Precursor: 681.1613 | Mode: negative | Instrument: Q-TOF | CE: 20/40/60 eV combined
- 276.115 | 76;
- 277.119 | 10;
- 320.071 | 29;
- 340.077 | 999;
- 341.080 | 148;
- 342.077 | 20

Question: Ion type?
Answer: [2M-H]-
Question: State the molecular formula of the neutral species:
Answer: C14H16FN3O4S
